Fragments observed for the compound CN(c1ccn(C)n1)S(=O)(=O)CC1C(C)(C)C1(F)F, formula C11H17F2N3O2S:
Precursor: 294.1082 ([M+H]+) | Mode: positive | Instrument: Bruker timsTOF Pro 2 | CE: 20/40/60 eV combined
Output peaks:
77.021 ... 2 "C3H3F2+" | 77.039 ... 3 | 79.055 ... 3 | 81.046 ... 3 | 82.053 ... 2 "C4H6N2+" | 83.061 ... 2 "C4H7N2+" | 93.045 ... 2 | 97.064 ... 4 | 99.061 ... 3 "C6H8F+" | 110.072 ... 57 | 112.087 ... 5 "C5H10N3+" | 124.088 ... 3 | 158.039 ... 100 | 274.103 ... 12 "C11H17FN3O2S+" | 294.109 ... 14 "C11H18F2N3O2S+"
